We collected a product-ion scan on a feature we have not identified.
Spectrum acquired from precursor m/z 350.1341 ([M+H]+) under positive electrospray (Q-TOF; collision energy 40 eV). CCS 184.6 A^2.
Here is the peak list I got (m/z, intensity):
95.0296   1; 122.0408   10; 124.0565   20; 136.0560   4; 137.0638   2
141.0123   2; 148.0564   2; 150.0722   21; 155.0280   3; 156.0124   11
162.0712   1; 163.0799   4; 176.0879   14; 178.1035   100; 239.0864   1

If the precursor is [M+H]+, then M = 350.1341 - 1.0073 = 349.1268 Da.
Elemental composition C17H20FN3O2S (+2.3 ppm, RDBE 9), picked from 76 formulas within 10 ppm.
Interpretation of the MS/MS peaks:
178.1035 C11H13FN+, loss of C6H8N2O2S
176.0879 C11H11FN+, loss of C6H10N2O2S
156.0124 C6H6NO2S+, loss of C11H15FN2
150.0722 C9H9FN+, loss of C8H12N2O2S
124.0565 C7H7FN+, loss of C10H14N2O2S
Conclusion: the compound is COCc1nc(C(=O)NC2CCN(c3ccc(F)cc3)CC2)cs1, formula C17H20FN3O2S.
